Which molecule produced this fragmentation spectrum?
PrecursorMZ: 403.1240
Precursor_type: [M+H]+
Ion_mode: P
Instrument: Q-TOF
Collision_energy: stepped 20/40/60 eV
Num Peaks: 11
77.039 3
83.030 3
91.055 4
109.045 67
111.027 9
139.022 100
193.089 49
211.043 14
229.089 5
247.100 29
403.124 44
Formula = C19H19FN4O3S
Smiles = Cc1ccc(S(=O)(=O)CCC(=O)Nc2ncn(Cc3cccc(F)c3)n2)cc1
